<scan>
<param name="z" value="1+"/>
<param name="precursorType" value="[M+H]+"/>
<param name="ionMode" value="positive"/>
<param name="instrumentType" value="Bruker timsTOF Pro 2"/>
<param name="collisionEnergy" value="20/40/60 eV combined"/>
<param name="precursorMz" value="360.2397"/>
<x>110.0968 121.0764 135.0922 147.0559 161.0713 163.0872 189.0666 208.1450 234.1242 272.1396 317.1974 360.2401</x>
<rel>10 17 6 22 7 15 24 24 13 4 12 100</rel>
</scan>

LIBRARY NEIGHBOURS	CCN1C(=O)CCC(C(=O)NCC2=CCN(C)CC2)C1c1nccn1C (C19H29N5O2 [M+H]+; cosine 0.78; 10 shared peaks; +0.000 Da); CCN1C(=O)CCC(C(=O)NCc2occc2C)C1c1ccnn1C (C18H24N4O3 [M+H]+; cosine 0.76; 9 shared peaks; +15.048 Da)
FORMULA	C19H29N5O2
FRAGMENTS	317.1974 C17H25N4O2+; 234.1242 C12H16N3O2+; 208.1450 C11H18N3O+; 189.0666 C10H9N2O2+; 163.0872 C9H11N2O+; 147.0559 C8H7N2O+; 121.0764 C7H9N2+; 110.0968 C7H12N+
RDBE	8
SMILES	CCN1C(=O)CCC(C(=O)NCC2=CCN(C)CC2)C1c1ccnn1C
